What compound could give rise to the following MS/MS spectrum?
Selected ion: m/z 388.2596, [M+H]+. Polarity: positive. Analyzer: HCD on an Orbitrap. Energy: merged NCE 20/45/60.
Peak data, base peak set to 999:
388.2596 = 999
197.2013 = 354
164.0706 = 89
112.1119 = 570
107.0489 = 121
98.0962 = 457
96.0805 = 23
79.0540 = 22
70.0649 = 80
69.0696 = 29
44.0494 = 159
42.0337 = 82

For [M+H]+ the neutral molecule weighs 388.2596 - 1.0073 = 387.2523.
18 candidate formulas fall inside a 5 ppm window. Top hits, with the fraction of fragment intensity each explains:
C22H33N3O3 +0.3 ppm, 100%
C15H33N9OS -1.4 ppm, 96%
C17H34ClN7O +2.5 ppm, 96%
C16H34N7O2P +3.0 ppm, 100%
C15H30FN9O2 +4.3 ppm, 100%
Tie-break: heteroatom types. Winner C22H33N3O3 (+0.3 ppm, RDBE 8); runner-up C16H34N7O2P needs more element kinds.
Which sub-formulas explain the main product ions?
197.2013 C12H25N2+, loss of C10H9NO3
164.0706 C9H10NO2+, loss of C13H24N2O
112.1119 C7H14N+, loss of C15H20N2O3
107.0489 C7H7O+, loss of C15H27N3O2
98.0962 C6H12N+, loss of C16H22N2O3
44.0494 C2H6N+, loss of C20H28N2O3
42.0337 C2H4N+, loss of C20H30N2O3
Confirmed: O=C(CNC(=O)COc1ccccc1)N1CCCC(CN2CCC(C)CC2)C1 (C22H33N3O3).
